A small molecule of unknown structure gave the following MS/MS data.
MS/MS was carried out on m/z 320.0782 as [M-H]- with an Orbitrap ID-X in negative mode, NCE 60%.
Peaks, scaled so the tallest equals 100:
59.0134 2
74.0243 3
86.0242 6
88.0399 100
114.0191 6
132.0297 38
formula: C15H15NO7
smiles: Cc1cc(=O)oc2c(CN(CC(=O)O)CC(=O)O)c(O)ccc12
name: Calcein Blue
